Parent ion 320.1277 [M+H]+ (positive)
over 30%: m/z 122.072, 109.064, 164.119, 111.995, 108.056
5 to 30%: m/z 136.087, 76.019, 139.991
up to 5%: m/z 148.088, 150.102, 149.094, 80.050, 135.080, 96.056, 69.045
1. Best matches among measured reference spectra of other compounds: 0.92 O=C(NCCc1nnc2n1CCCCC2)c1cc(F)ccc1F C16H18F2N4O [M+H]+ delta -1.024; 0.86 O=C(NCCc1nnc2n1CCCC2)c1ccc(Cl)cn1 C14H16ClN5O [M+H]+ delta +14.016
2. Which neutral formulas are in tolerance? C15H18ClN5O (+1.4 ppm), C9H22FN3O6S (-2.9 ppm), C8H23ClN5O4P (+8.8 ppm), C21H15F2N (+9.9 ppm); 51 CHNOPSFCl formulas within 10 ppm
3. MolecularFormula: C15H18ClN5O
4. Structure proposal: O=C(NCCc1nnc2n1CCCCC2)c1cncc(Cl)c1
5. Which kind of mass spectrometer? Bruker timsTOF Pro 2
6. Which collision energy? 60 eV
7. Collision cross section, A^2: 179.0
